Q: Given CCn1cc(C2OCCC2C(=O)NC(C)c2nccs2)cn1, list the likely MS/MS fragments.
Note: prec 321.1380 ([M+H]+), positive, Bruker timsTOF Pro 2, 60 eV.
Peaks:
strong (>30%): 112.0220
medium (5-30%): 97.0289 81.0448 94.0650 109.0759 114.0175 121.0766
weak (<5%): 69.0342 107.0611 119.0611 95.0248 95.0607 80.0500 77.0387 86.0062 137.1076
CCS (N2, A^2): 168.6
